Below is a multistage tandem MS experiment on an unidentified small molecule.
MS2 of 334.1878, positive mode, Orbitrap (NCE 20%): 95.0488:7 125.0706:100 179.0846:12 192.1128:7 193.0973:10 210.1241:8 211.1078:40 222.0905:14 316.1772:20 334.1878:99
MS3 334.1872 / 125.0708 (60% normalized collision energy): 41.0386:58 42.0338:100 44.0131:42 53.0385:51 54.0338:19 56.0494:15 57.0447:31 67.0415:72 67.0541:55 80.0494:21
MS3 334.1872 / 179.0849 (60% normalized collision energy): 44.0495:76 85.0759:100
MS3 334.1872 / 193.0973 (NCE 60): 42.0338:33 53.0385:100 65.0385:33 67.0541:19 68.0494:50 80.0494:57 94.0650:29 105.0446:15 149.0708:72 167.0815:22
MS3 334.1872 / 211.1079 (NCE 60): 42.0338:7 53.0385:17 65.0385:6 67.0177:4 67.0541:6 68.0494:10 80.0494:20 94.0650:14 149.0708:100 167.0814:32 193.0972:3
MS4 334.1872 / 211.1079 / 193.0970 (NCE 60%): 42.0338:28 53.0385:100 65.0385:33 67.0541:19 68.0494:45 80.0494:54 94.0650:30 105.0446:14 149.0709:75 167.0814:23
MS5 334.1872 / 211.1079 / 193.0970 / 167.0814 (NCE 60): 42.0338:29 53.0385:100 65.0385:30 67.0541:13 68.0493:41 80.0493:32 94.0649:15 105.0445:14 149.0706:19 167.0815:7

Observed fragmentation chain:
C16H24N5O3+, minus C10H15N3O2 gives C6H9N2O+
C16H24N5O3+, minus C6H11N3O gives C10H13N2O2+
Question: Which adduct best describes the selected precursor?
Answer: [M+H]+
Question: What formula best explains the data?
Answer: C16H23N5O3
Question: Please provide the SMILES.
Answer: CC1=NNC(=O)C1CCNC(=O)c1nn(C)c2c1CC(C)OC2C
